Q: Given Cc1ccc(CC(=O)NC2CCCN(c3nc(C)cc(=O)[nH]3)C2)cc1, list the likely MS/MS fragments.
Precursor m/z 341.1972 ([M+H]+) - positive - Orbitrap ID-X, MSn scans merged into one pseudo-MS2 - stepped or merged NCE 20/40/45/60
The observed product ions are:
341.197:638 216.139:24 209.140:86 192.113:999 164.082:184 138.066:226 109.040:196 105.070:314 96.044:24 84.081:327 84.044:44 69.008:42 56.049:23 55.029:20
